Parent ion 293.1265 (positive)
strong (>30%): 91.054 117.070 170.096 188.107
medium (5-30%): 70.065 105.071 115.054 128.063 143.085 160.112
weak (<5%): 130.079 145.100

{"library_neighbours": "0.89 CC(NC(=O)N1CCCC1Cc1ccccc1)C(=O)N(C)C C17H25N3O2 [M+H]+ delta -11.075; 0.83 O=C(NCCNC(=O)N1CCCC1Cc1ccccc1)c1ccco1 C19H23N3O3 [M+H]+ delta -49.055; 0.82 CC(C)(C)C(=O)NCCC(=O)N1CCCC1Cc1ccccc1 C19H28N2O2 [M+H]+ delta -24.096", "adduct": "[M+Na]+", "formula": "C16H18N2O2", "fragments": "188.107 C12H14NO+, 117.070 C9H9+, 91.054 C7H7+", "rdbe": "9", "smiles": "C1CC(Cc2ccccc2)N(C(=O)c2cc(C)on2)C1", "instrument": "Bruker timsTOF Pro 2", "collision_energy": "40 eV", "ccs": "164.7"}
